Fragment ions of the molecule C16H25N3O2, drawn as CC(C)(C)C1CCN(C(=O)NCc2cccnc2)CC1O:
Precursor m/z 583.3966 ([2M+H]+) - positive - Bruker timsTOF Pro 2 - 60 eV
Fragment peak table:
(135.056 36)  (140.144 100)  (158.155 8)  (166.122 5)  (274.192 20)  (292.202 52)
CCS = 230.2
